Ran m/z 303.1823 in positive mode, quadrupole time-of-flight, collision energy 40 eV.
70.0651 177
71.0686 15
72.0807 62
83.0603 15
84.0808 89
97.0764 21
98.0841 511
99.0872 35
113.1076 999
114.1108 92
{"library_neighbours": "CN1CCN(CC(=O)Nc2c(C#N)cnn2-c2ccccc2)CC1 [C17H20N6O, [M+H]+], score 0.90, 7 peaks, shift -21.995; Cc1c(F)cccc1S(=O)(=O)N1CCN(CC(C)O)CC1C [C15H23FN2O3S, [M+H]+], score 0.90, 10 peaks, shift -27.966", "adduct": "[M+H]+", "formula": "C16H22N4O2", "precursor_ion": "C16H23N4O2+", "fragments": "113.1076 C6H13N2+, 98.0841 C5H10N2+, 70.0651 C4H8N+", "smiles": "COc1cc(-c2noc(CN3CCNC(C)C3)n2)ccc1C"}
